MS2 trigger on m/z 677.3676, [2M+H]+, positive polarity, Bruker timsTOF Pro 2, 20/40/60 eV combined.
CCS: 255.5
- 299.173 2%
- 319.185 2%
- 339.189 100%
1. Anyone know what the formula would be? C18H24F2N2O2
